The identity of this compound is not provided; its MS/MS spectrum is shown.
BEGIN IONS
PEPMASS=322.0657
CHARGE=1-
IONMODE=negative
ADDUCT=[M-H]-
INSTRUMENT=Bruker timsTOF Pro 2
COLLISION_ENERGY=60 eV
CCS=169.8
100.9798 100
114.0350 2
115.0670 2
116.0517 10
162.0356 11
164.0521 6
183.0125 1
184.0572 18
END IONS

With [M-H]- as the ion type, we get M = 322.0657 + 1.0073 = 323.0730.
Entry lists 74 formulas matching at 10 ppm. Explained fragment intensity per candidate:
C16H15ClFNO3 +1.6 ppm, 99%
C15H15FNO4P +2.2 ppm, 100%
C14H14FN3O3S -3.1 ppm, 100%
C15H18NO3PS -4.7 ppm, 100%
Candidates C16H15ClFNO3 and C15H15FNO4P share identical fragment coverage; final call C16H15ClFNO3 (+1.6 ppm, RDBE 9).
Subformula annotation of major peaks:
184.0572 C12H7FN-, loss of C4H7ClO3
164.0521 C9H7FNO-, loss of C7H7ClO2
162.0356 C9H5FNO-, loss of C7H9ClO2
100.9798 C4H2ClO-, loss of C12H12FNO2
Explained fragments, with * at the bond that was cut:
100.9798 *c1ccoc1Cl
Verdict: O=C(NC1(c2cccc(F)c2)CCOCC1)c1ccoc1Cl (formula C16H15ClFNO3).
